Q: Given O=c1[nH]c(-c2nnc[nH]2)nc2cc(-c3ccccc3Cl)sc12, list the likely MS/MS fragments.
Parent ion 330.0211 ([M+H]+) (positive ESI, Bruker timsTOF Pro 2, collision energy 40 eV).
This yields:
235.9934|44% 244.9936|60% 245.9777|32% 247.9934|71% 260.9884|28% 275.0042|20% 287.0156|52% 330.0214|100%.
